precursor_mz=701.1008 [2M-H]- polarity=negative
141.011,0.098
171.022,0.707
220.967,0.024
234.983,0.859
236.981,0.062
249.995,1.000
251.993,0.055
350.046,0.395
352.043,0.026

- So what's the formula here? C13H18ClNO6S
- What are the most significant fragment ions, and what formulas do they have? 249.995 C8H9ClNO4S-, 171.022 C8H8ClO2-, 141.011 C7H6ClO-
- In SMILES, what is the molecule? COc1cc(OC)c(S(=O)(=O)NC(C(=O)O)C(C)C)cc1Cl
- Compound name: (2R)-2-(5-chloro-2,4-dimethoxybenzenesulfonamido)-3-methylbutanoic acid
- Instrument: Bruker timsTOF Pro 2
- Collision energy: 60 eV
- Collision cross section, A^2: 251.2
